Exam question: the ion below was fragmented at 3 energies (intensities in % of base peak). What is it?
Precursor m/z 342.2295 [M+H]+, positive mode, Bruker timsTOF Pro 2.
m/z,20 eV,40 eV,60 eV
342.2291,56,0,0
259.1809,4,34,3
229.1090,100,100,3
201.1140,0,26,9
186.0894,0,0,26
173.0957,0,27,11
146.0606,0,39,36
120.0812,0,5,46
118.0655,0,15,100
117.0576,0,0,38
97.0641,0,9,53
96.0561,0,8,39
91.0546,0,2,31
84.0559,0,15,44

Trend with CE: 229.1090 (C12H13N4O+) dominant early, 118.0655 (C8H8N+) dominant late.
Fragments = 259.1809 C16H23N2O+; 229.1090 C12H13N4O+; 201.1140 C11H13N4+; 173.0957 C12H13O+; 146.0606 C9H8NO+; 120.0812 C8H10N+; 118.0655 C8H8N+; 117.0576 C8H7N+
Formula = C19H27N5O
Name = 5-(3,5-dimethylpiperidine-1-carbonyl)-2-methyl-N-[(1-methyl-1H-1,2,4-triazol-5-yl)methyl]aniline
Smiles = Cc1ccc(C(=O)N2CC(C)CC(C)C2)cc1NCc1ncnn1C
